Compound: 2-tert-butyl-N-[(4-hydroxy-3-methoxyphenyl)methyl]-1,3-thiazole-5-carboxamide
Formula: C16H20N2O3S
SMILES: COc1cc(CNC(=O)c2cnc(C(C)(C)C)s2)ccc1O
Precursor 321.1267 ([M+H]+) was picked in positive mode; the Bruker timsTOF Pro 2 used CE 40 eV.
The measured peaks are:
m/z:86.0061; int:53 | m/z:127.0455; int:29 | m/z:129.0123; int:37 | m/z:137.0606; int:100 | m/z:142.0692; int:49
m/z:170.0518; int:35 | m/z:185.0752; int:93 | m/z:190.0506; int:25
CCS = 186.9
